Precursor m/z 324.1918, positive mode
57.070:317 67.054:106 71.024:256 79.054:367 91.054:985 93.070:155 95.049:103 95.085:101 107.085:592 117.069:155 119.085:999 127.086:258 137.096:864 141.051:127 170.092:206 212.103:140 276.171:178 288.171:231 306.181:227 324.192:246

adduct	[M+H]+
formula	C16H25N3O4
precursor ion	C16H26N3O4+
fragments	137.096 C9H13O+; 127.086 C6H11N2O+; 119.085 C9H11+; 107.085 C8H11+; 91.054 C7H7+; 79.054 C6H7+; 71.024 C2H3N2O+; 57.070 C4H9+
diagnostic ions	57.070 = butyl cation
smiles	CC(C)(C)c1nnc(C(=O)NCC2CCC3(CCOCC3)O2)o1
instrument	Orbitrap ID-X
collision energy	stepped or merged NCE 20/30/60
